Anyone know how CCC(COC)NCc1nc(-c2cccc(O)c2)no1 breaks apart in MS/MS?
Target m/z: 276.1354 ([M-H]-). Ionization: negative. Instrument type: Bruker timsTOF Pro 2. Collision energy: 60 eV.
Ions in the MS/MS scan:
[65.998, 4][C3NO-] [82.017, 8][C3H2N2O-] [91.019, 19][C6H3O-] [91.029, 7] [92.014, 26] [92.051, 4] [98.036, 7][C3H4N3O-] [104.037, 17] [105.047, 5] [118.030, 21] [122.035, 6] [124.051, 100][C5H6N3O-] [131.036, 4] [133.041, 80][C7H5N2O-] [184.109, 14][C8H14N3O2-] [187.089, 4]
